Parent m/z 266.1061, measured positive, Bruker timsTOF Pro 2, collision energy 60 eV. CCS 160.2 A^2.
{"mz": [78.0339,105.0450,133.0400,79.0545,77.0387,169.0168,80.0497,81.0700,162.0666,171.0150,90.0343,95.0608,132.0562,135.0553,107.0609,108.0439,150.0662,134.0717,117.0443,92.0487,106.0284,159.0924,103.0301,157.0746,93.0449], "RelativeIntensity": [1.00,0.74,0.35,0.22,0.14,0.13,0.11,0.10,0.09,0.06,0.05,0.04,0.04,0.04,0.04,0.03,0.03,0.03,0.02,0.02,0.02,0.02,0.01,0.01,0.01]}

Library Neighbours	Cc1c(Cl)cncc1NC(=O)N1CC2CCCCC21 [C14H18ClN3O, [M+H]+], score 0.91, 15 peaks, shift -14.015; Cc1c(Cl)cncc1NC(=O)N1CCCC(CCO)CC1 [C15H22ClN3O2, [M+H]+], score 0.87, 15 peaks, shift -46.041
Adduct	[M+H]+
Candidate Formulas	C9H17FN3O3P (-1.3 ppm), C13H16ClN3O (+2.4 ppm), C6H13ClFN9 (+8.2 ppm); 18 CHNOPSFCl formulas within 10 ppm
Formula	C13H16ClN3O
Groups	urea; pyridine; piperidine; aryl chloride
Smiles	Cc1c(Cl)cncc1NC(=O)N1CCCC2CC21
Name	N-(5-chloro-4-methylpyridin-3-yl)-2-azabicyclo[4.1.0]heptane-2-carboxamide
